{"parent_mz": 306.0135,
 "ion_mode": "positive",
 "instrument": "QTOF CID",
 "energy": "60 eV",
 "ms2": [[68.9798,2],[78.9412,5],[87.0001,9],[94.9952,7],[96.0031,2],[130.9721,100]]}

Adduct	[M+H]+
Formula	C10H12ClN3O2S2
Name	1-[(5-chlorothiophen-2-yl)methyl]-N,N-dimethyl-1H-pyrazole-4-sulfonamide
Smiles	CN(C)S(=O)(=O)c1cnn(Cc2ccc(Cl)s2)c1
